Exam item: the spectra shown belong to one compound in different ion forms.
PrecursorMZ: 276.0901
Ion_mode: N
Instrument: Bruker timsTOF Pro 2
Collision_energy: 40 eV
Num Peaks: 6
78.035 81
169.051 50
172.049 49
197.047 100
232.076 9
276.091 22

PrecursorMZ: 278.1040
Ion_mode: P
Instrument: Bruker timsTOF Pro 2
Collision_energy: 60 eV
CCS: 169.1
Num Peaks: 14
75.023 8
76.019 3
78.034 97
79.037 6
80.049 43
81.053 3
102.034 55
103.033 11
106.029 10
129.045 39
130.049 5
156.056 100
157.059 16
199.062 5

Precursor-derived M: 277.0974 from 276.0901 as [M-H]-; 277.0967 from 278.1040 as [M+H]+.
formula	C15H11N5O
fragments	from the [M-H]- precursor, 197.047 C10H5N4O-; 169.051 C9H5N4-; 78.035 C5H4N-
smiles	c1(C(=O)Nc2ccc(-c3cncnc3)cn2)cccnc1
